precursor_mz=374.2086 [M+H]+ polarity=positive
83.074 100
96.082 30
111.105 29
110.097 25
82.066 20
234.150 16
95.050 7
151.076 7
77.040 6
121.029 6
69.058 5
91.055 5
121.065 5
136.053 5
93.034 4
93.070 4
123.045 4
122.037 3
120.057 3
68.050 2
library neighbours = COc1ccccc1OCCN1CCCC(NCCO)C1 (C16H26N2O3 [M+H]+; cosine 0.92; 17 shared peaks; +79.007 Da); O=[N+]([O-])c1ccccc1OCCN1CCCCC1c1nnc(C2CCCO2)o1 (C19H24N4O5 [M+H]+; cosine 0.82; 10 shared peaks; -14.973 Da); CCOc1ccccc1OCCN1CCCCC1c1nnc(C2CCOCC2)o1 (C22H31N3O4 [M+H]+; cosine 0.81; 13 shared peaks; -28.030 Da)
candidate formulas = C15H30F3N3O2S (+0.6 ppm), C20H33ClFNS (+1.9 ppm), C20H27N3O4 (+3.1 ppm), C20H28ClN5 (-5.4 ppm); 54 CHNOPSFCl formulas within 10 ppm
formula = C20H27N3O4
precursor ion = C20H28N3O4+
smiles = C1COC(c2nnc(C3CCCCN3CCOc3ccccc3OC)o2)C1
instrument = Bruker timsTOF Pro 2
collision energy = 60 eV
ccs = 187.3
